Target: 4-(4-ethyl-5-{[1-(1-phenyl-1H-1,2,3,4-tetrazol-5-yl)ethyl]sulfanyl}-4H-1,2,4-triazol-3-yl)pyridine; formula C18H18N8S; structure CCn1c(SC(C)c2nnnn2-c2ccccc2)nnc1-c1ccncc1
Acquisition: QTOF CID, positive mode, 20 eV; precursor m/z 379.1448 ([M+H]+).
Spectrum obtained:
strong (>30%): 145.0766 179.0394 207.0704 379.1452
medium (5-30%): 209.0674 233.0862
weak (<5%): 146.0727 205.0552 260.0991
Collision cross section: 194.5
